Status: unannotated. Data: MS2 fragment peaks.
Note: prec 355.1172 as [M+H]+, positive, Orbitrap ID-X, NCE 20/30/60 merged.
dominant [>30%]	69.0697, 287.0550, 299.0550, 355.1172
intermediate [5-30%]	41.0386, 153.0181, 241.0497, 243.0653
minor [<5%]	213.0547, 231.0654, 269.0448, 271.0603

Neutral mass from [M+H]+: 355.1172 - 1.0073 = 354.1099 Da.
At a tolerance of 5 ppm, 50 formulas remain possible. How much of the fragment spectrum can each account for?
C10H16F2N6O6 0.0 ppm, 100%
C18H20F2O3S -0.6 ppm, 100%
C20H18O6 -1.2 ppm, 100%
C11H20FN4O6P -1.5 ppm, 100%
Rather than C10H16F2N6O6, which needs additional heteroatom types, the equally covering C20H18O6 is selected (-1.2 ppm, RDBE 12).
Explaining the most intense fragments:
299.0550 C16H11O6+, loss of butene (C4H8)
287.0550 C15H11O6+, loss of isoprene (C5H8)
243.0653 C14H11O4+, loss of C6H8O2
153.0181 C7H5O4+, loss of C13H14O2; flavonoid A-ring RDA ion (1,3A+)
69.0697 C5H9+, loss of C15H10O6; prenyl cation
Conclusion: Glycyrrhisoflavone, C20H18O6, c12c(O)cc(O)cc1occ(-c1cc(O)c(O)c(CC=C(C)C)c1)c2=O.
